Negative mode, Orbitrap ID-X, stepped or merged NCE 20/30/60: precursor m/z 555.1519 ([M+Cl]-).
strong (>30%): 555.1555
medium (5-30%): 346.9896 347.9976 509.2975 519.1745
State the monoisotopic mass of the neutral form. 520.1821
State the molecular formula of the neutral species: C26H27F3N2O6
Substructure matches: amide; alcohol; benzene ring; indole; aryl fluoride
Annotated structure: CC(C)(CO)c1cc2cc(NC(=O)C3(c4ccc5c(c4)OC(F)(F)O5)CC3)c(F)cc2n1CC(O)CO
Identify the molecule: Tezacaftor
